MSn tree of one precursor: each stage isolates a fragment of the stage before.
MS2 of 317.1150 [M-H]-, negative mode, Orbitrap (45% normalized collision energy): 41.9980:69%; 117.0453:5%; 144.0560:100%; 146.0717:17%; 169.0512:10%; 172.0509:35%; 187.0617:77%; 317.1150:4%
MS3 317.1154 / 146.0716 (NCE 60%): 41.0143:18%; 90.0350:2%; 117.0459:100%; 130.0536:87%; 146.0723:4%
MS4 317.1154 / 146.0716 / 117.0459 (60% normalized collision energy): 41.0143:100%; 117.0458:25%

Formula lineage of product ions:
C17H13N6O-, minus C9H5N3O gives C8H8N3-, minus CH3N gives C7H5N2-
FORMULA: C17H14N6O
SMILES: O=C(NCc1nc2ccccc2[nH]1)c1cc(-c2ccncc2)n[nH]1
